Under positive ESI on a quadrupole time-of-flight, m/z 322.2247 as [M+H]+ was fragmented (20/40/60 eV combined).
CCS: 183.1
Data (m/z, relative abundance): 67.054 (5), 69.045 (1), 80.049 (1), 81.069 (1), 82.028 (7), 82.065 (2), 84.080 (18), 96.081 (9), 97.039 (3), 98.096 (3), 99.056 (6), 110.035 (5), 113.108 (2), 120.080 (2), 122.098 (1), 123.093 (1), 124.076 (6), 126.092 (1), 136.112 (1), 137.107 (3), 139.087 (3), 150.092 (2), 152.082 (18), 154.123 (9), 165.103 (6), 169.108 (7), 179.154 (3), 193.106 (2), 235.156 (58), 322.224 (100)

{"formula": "C16H27N5O2", "groups": "amide, alcohol, tertiary amine, pyrrolidine", "smiles": "Cc1c(C(=O)NC2CCCC2N2CCC(O)C2)nnn1C(C)C", "name": "N-[(1R,2S)-2-(3-hydroxypyrrolidin-1-yl)cyclopentyl]-5-methyl-1-(propan-2-yl)-1H-1,2,3-triazole-4-carboxamide"}
